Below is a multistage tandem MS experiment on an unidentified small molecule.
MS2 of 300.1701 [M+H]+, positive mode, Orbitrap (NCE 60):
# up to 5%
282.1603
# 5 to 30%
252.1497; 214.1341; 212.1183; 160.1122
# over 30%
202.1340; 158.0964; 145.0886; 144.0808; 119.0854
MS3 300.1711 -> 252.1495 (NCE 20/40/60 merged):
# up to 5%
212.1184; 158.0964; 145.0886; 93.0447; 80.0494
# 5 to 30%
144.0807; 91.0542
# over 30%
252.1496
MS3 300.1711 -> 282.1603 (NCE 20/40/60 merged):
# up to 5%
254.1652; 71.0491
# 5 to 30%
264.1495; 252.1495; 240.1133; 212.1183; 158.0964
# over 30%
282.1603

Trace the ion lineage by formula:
C17H22N3O2+ -(CH4O2)-> C16H18N3+
C17H22N3O2+ -(H2O)-> C17H20N3O+
formula: C17H21N3O2
smiles: Cc1cc(C)c(-c2cc(NC(=O)C3CCOC3)n[nH]2)cc1C
